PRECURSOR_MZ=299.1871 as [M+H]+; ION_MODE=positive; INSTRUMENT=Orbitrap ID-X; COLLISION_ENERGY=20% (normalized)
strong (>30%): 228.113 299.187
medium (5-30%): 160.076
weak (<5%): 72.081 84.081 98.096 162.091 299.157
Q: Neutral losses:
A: C4H9N (pyrrolidine) to 228.113
Q: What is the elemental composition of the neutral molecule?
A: C17H22N4O
Q: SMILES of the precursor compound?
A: O=C(NCCN1CCCC1)c1cccc(Cn2ccnc2)c1
